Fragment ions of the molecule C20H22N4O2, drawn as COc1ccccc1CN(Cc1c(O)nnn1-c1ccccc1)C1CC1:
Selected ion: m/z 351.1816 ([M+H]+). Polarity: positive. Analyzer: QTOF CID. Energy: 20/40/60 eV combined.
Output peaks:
Ion m/z | Int. | Annotation
77.039 | 17 | C6H5+
91.055 | 63 | C7H7+
93.070 | 7 | C7H9+
117.058 | 16 | C8H7N+
121.066 | 100 | C8H9O+
174.067 | 42 | C9H8N3O+
178.123 | 39 | C11H16NO+
294.125 | 6 | C17H16N3O2+
Ion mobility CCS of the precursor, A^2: 176.8
